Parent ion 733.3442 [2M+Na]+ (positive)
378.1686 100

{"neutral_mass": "355.1784", "formula": "C21H25NO4", "instrument": "Bruker timsTOF Pro 2", "collision_energy": "40 eV", "ccs": "277.9"}
